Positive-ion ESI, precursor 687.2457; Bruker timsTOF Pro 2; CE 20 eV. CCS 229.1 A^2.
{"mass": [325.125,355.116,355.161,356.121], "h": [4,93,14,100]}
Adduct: [2M+Na]+
Neutral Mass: 332.1273
Formula: C19H16N4O2
